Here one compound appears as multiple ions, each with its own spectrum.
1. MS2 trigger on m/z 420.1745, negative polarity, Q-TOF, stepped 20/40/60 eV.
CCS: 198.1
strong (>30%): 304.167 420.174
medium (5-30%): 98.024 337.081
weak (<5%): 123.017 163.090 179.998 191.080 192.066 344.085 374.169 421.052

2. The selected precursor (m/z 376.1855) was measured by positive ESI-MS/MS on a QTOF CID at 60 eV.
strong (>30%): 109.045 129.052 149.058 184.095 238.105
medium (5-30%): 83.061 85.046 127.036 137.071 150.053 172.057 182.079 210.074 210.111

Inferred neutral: 375.1763 from 420.1745 as [M+HCOO]-, 375.1782 from 376.1855 as [M+H]+
Which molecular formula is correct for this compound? C17H24F3N3O3. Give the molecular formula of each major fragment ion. from the [M+H]+ precursor, 238.105 C10H15F3NO2+; 184.095 C7H13F3NO+; 150.053 C6H7F3N+; 149.058 C7H8F3+; 129.052 C7H7F2+. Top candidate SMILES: O=C(CCc1nc(C2CCCC2)no1)N1CCC(C(O)C(F)(F)F)CC1.
